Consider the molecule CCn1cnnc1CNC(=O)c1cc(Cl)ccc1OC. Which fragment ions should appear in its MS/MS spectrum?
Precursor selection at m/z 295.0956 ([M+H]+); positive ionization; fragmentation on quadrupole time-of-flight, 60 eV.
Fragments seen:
s (over 30%) at m/z 111.0002 [C6H4Cl+] 125.9877.
m (5 to 30%) at m/z 75.0233 [C6H3+] 77.0390 [C6H5+] 97.9925 [C5H3Cl+] 153.9826 169.0061 [C8H6ClO2+].
Collision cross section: 169.7
